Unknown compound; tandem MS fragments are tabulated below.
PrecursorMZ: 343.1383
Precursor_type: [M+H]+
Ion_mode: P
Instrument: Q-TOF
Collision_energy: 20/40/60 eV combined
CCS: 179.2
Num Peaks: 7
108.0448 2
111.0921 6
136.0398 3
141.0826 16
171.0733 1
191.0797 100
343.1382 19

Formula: C15H17F3N4O2
Groups: amide; pyrazole; trifluoromethyl
Smiles: Cc1nn(C)c(C)c1C(NC(=O)c1ncoc1C1CC1)C(F)(F)F
